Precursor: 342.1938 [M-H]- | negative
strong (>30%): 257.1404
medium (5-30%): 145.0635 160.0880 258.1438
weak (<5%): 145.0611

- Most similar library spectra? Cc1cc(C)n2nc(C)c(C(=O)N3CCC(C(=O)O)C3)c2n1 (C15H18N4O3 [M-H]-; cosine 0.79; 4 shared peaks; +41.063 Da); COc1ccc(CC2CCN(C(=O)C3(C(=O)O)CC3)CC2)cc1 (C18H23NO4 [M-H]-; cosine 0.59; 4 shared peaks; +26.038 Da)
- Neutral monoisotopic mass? 343.2008
- Molecular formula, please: C18H25N5O2
- Identify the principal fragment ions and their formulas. 257.1404 C14H17N4O-; 160.0880 C9H10N3-
- Record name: (2S)-N2-(1,2-dimethyl-1H-1,3-benzodiazol-5-yl)-N1-(propan-2-yl)pyrrolidine-1,2-dicarboxamide
- Resolved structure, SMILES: Cc1nc2cc(NC(=O)C3CCCN3C(=O)NC(C)C)ccc2n1C
- Instrument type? Bruker timsTOF Pro 2
- Collision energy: 20/40/60 eV combined
- CCS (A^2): 194.1
